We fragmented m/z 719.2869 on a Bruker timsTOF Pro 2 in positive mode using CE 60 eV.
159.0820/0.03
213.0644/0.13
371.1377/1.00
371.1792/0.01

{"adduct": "[2M+Na]+", "neutral_mass": "348.1474", "formula": "C21H20N2O3", "precursor_ion": "C42H40N4NaO6+", "smiles": "Cc1c(C(C)NC(=O)C2CC(=O)Nc3ccccc32)oc2ccccc12"}
